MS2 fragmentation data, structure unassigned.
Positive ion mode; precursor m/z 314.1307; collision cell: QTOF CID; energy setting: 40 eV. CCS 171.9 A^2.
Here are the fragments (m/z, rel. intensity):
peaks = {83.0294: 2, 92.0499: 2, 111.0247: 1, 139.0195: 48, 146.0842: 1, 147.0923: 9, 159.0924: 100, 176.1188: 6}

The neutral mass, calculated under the [M+H]+ assumption, is 314.1307 - 1.0073 = 313.1234 Da.
Accurate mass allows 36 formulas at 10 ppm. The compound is C17H16FN3O2 (+2.5 ppm, 11 rings plus double bonds).
Given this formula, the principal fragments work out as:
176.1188 C10H14N3+, loss of C7H3FO2
139.0195 C7H4FO2+, loss of C10H13N3
Substructure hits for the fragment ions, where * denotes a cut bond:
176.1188 *NCCc1cn2cccc(C)c2n1
139.0195 *C(=O)c1ccc(O)cc1F
The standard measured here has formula C17H16FN3O2 and structure Cc1cccn2cc(CCNC(=O)c3ccc(O)cc3F)nc12.
